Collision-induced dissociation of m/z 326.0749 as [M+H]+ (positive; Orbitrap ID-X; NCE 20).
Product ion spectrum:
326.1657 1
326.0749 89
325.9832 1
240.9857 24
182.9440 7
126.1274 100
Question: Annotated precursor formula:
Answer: C15H21BrNO2+
Question: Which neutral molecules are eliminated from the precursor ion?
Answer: C5H11N (piperidine) to 240.9857
Question: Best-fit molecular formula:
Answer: C15H20BrNO2
Question: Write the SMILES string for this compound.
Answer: CC(CN1CCCCC1)OC(=O)c1ccccc1Br
Question: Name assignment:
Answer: 1-(piperidin-1-yl)propan-2-yl 2-bromobenzoate
